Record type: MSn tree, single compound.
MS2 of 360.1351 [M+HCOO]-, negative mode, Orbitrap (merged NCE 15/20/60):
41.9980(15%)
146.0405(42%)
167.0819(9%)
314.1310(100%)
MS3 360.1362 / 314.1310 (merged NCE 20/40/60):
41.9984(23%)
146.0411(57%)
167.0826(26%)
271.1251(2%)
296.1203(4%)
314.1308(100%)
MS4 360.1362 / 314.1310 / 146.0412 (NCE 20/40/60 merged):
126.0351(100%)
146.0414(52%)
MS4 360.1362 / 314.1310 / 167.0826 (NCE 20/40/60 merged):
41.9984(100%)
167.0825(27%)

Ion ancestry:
C18H19FN3O4-, minus CH2O2 gives C17H17FN3O2-, minus C8H12N2O2 gives C9H5FN-
C18H19FN3O4-, minus CH2O2 gives C17H17FN3O2-, minus C9H6FN gives C8H11N2O2-
Which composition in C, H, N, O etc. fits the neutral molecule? C17H18FN3O2
Which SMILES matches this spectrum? C(N)(=O)C1(NC(=O)c2cnc3ccc(F)cc3c2)CCCCC1
